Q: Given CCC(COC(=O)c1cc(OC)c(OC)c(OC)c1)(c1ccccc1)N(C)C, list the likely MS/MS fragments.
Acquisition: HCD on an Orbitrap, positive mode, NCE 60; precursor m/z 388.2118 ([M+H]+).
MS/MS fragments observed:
strong (>30%): 195.0650 [C10H11O4+] 154.0622 [C8H10O3+] 152.0465 [C8H8O3+] 139.0751 [C8H11O2+] 131.0853 [C10H11+] 91.0540 [C7H7+] 46.0650 [C2H8N+]
medium (5-30%): 167.0702 [C9H11O3+] 129.0696 [C10H9+] 124.0516 [C7H8O2+] 109.0645 [C7H9O+] 79.0540 [C6H7+]
